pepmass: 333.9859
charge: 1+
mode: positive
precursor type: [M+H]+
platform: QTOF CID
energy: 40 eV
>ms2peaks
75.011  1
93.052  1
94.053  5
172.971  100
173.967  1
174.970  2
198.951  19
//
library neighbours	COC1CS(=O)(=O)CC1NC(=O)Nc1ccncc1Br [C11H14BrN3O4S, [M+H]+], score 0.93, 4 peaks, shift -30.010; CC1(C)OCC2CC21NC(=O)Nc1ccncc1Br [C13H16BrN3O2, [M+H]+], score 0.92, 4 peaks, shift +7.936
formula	C10H12BrN3O3S
fragments	198.951 C6H4BrN2O+; 172.971 C5H6BrN2+; 94.053 C5H6N2+
rdbe	6
smiles	O=C(Nc1ccncc1Br)NC1CCS(=O)(=O)C1
